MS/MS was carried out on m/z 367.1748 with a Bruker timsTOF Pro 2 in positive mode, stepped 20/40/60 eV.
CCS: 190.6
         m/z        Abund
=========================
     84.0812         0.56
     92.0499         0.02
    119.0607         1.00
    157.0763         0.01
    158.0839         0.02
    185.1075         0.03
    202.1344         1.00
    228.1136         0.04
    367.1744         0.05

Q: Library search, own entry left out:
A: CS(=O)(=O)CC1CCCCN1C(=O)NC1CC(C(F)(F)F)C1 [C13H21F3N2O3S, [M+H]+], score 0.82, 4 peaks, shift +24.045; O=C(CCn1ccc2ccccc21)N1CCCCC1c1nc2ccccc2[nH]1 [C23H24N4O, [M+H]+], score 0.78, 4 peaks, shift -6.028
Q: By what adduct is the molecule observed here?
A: [M+H]+
Q: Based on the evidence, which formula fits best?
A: C18H21F3N4O
Q: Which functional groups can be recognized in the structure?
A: urea; benzene ring; piperidine; imidazole; trifluoromethyl
Q: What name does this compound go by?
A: 2-(1H-1,3-benzodiazol-2-yl)-N-[3-(trifluoromethyl)cyclobutyl]piperidine-1-carboxamide
Q: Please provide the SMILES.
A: O=C(NC1CC(C(F)(F)F)C1)N1CCCCC1c1nc2ccccc2[nH]1
